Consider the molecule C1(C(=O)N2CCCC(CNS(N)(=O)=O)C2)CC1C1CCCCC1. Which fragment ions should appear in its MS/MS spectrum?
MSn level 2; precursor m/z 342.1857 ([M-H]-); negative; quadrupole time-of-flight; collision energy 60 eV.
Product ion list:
61.9711 4 NOS-
63.9628 5 O2S-
77.9662 40 NO2S-
78.9739 92 HNO2S-
79.9816 47 H2NO2S-
94.9925 100 H3N2O2S-
106.9923 2 CH3N2O2S-
192.0822 5
